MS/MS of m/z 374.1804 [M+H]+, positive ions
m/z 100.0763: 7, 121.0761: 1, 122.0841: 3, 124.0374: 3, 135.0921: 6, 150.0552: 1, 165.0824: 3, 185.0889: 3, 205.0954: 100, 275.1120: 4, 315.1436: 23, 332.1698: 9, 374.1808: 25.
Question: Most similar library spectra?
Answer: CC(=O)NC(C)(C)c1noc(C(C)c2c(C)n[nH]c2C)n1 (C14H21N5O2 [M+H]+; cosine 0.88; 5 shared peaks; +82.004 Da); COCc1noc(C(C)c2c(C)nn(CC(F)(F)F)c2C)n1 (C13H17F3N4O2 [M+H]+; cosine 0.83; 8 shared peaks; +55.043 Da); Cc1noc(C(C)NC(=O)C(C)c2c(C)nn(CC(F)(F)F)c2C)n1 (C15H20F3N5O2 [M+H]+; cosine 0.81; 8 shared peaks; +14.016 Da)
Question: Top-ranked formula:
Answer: C16H22F3N5O2
Question: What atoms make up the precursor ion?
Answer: C16H23F3N5O2+
Question: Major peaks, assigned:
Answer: 332.1698 C14H21F3N5O+; 315.1436 C14H18F3N4O+; 205.0954 C9H12F3N2+
Question: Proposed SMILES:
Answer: Cc1c(C(C)c2nc(C(C)(C)NC(C)=O)no2)c(C)nn1CC(F)(F)F
Question: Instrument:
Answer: Bruker timsTOF Pro 2
Question: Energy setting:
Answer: stepped 20/40/60 eV
Question: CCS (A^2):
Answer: 182.4
